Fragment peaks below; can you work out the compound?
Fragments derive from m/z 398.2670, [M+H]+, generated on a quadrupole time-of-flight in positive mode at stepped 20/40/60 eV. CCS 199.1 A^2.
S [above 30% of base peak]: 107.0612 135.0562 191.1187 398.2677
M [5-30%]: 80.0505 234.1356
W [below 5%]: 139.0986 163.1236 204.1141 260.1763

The [M+H]+ assignment implies a neutral mass of 398.2670 - 1.0073 = 397.2597 Da.
Note: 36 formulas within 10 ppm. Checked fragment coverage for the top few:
C18H32FN7O2 -1.1 ppm, 100%
C21H31N7O +1.8 ppm, 100%
C19H36N5O2P -2.4 ppm, 100%
C18H35N7OS -6.7 ppm, 100%
C21H36FN3OS +8.6 ppm, 100%
Parsimony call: C21H31N7O (+1.8 ppm, RDBE 10) beats C18H32FN7O2, which covers the fragments equally but needs more heteroatom kinds.
Fragment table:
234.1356 C11H16N5O+, loss of C10H16N2
191.1187 C11H15N2O+, loss of C10H17N5
135.0562 C7H7N2O+, loss of C14H25N5
107.0612 C6H7N2+, loss of C15H25N5O
80.0505 C5H6N+, loss of C16H26N6O
Which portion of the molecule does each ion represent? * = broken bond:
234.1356 *C(=O)N1CCC(N(C)Cc2nccc(N)n2)C1
191.1187 *C(=O)c1cnn(C(C)CC)c1C1CC1
135.0562 *C(=O)c1cnn(*)c1C1CC1
107.0612 *c1cnn(*)c1C1CC1
Best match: CCC(C)n1ncc(C(=O)N2CCC(N(C)Cc3nccc(N)n3)C2)c1C1CC1 [C21H31N7O]
Isomers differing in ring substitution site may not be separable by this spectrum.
